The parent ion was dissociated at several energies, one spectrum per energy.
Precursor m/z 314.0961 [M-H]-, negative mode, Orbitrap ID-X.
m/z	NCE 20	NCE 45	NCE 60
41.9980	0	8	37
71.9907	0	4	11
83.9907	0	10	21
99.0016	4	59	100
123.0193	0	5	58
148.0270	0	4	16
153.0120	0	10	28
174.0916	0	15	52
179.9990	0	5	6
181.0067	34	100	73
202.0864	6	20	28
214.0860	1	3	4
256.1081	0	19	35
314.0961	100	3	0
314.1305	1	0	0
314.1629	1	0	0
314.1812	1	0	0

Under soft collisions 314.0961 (C16H16N3O2S-) leads; under hard collisions 99.0016 (C3H3N2S-) leads.
Question: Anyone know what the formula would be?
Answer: C16H17N3O2S
Question: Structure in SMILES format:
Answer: O=C(Nc1nccs1)C1CC(=O)N(c2cc(C)cc(C)c2)C1
